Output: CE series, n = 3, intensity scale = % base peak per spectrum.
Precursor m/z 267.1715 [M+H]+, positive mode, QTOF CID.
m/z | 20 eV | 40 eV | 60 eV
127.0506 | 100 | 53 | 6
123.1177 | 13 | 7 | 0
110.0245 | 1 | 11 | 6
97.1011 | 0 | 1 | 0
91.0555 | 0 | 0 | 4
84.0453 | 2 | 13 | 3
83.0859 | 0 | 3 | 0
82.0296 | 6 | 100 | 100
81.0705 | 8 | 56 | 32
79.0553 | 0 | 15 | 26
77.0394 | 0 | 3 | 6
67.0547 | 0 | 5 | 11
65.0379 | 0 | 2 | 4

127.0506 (C5H7N2O2+) dominates at low energy and 82.0296 (C4H4NO+) at high energy.
Formula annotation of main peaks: 127.0506 C5H7N2O2+; 123.1177 C9H15+; 110.0245 C5H4NO2+; 84.0453 C4H6NO+; 82.0296 C4H4NO+; 81.0705 C6H9+; 79.0553 C6H7+; 67.0547 C5H7+. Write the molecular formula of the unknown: C14H22N2O3. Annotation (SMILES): C1CCCC(C(C)(CO)NC(=O)c2cc(C)no2)C1.
